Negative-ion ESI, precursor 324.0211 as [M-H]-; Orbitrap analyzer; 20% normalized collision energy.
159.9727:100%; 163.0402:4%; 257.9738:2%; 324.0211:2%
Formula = C15H13Cl2NO3
Smiles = O=C(O)C1C2C=CC(C2)C1C(=O)Nc1cc(Cl)ccc1Cl
